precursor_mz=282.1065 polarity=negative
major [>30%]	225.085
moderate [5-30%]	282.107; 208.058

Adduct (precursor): [M-H]-
Assigned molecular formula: C13H15F2N3O2
Write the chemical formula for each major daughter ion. 225.085 C11H11F2N2O-; 208.058 C11H8F2NO-
Elucidated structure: CNC(=O)NC(=O)CN1CCCc2cc(F)c(F)cc21
MS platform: Bruker timsTOF Pro 2
CE: 20 eV
CCS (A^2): 165.4
